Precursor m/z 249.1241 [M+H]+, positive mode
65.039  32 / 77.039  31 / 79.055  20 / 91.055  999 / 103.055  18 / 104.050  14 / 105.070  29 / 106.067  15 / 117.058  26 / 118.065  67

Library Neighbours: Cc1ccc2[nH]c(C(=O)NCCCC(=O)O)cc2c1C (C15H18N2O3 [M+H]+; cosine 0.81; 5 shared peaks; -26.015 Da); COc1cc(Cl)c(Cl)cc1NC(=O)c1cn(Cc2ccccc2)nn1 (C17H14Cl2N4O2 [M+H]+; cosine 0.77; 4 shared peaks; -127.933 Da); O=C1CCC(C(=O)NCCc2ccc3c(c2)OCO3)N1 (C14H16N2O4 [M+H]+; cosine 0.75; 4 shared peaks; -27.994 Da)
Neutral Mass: 248.1161
Formula: C13H16N2O3
Smiles: O=C(O)CCN1CCNC(=O)C1c1ccccc1
Instrument: Bruker timsTOF Pro 2
Collision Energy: 60 eV
Ccs: 155.4
